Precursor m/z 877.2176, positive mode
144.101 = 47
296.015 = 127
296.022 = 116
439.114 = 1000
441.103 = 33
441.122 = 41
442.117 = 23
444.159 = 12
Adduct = [2M+H]+
Neutral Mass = 438.1061
Formula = C20H20F2N2O5S
Precursor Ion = C40H41F4N4O10S2+
Fragments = 144.101 C7H14NO2+
Smiles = COC(=O)C1CCN(C(=O)c2ccc(NS(=O)(=O)c3ccc(F)c(F)c3)cc2)CC1
Instrument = Bruker timsTOF Pro 2
Collision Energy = 40 eV
Ccs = 278.2
